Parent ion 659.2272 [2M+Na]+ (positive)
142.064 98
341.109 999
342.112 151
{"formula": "C14H17F3N2O3", "fragments": "142.064 C5H10FNNaO+", "groups": "alcohol; urea; benzene ring; pyrrolidine; aryl fluoride", "smiles": "O=C(NCCOc1ccc(F)cc1F)N1CC(F)CC1CO", "instrument": "Bruker timsTOF Pro 2", "collision_energy": "40 eV", "ccs": "237.8"}
